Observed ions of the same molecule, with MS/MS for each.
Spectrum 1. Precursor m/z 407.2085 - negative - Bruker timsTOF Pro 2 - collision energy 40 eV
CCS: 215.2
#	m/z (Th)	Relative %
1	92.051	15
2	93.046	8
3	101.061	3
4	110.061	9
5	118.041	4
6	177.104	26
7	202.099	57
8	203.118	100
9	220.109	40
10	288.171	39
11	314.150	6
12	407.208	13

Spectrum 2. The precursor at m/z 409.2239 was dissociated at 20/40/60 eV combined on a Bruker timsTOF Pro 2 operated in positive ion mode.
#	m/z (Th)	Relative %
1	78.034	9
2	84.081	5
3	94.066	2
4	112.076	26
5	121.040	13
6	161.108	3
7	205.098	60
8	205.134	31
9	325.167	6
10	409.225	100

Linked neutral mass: 408.2158 from 407.2085 as [M-H]-; 408.2166 from 409.2239 as [M+H]+
Question: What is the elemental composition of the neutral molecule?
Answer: C23H28N4O3
Question: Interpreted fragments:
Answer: from the [M-H]- precursor, 288.171 C16H22N3O2-; 220.109 C11H14N3O2-; 203.118 C12H15N2O-; 202.099 C11H12N3O-; 177.104 C10H13N2O-
Question: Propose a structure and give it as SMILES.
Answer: CC(C)(C)C(=O)Nc1ccncc1C(=O)N1CCC(C(=O)Nc2ccccc2)CC1
